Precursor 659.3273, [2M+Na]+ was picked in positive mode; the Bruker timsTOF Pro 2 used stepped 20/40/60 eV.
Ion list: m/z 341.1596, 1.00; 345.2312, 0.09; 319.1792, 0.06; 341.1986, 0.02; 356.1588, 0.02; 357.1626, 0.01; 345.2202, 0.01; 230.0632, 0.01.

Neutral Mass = 318.1692
Formula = C16H22N4O3
